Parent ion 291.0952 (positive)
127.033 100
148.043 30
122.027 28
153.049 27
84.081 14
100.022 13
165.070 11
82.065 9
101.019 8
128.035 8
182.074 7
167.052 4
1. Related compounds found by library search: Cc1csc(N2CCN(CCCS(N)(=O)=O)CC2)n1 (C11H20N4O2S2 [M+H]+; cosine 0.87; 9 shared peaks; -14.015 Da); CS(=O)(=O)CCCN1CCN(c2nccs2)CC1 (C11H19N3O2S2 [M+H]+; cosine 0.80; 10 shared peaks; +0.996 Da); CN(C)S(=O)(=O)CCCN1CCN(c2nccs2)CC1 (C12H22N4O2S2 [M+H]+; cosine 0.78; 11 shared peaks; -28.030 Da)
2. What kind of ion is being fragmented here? [M+H]+
3. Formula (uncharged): C10H18N4O2S2
4. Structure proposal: NS(=O)(=O)CCCN1CCN(c2nccs2)CC1
5. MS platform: Bruker timsTOF Pro 2
6. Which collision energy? 40 eV
7. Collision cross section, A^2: 161.7
